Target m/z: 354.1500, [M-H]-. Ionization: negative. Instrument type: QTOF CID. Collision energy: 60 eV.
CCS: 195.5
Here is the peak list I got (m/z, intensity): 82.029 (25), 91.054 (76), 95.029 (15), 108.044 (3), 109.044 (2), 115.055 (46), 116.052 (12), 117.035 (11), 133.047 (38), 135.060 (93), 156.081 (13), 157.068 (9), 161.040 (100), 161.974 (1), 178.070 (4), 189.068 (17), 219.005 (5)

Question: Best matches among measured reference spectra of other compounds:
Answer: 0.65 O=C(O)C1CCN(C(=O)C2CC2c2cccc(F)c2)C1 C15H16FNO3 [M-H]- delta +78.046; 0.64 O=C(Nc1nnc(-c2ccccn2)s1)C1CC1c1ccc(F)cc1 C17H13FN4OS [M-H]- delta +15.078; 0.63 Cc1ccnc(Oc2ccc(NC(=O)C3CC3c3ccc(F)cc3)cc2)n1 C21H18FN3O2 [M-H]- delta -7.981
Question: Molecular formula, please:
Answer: C21H22FNO3
Question: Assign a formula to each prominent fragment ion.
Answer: 135.060 C9H8F-, 115.055 C9H7-, 95.029 C6H4F-, 91.054 C7H7-, 82.029 C4H4NO-
Question: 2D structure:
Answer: O=C(O)CCC(Cc1ccccc1)NC(=O)C1CC1c1cccc(F)c1
Question: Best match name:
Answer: 4-{[2-(3-fluorophenyl)cyclopropyl]formamido}-5-phenylpentanoic acid
